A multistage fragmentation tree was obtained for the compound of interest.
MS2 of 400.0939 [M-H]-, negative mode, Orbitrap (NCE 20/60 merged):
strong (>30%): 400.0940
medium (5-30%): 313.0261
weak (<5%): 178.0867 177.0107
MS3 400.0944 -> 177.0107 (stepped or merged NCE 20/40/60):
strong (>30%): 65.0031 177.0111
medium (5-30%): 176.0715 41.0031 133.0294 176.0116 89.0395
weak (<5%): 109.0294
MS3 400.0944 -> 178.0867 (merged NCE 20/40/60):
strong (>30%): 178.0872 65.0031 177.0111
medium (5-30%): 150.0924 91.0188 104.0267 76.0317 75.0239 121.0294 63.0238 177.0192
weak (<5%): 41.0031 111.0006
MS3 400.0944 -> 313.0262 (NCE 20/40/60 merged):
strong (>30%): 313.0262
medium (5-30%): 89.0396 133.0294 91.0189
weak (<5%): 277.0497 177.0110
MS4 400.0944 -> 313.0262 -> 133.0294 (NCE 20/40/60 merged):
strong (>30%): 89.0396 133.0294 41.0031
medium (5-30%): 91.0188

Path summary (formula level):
C21H19ClNO5- -(C4H9NO)-> C17H10ClO4- -(C9H5ClO2)-> C8H5O2-
Formula: C21H20ClNO5
Smiles: CN1CCC(c2c(O)cc(O)c3c(=O)cc(-c4ccccc4Cl)oc23)C1CO
Name: riviciclib
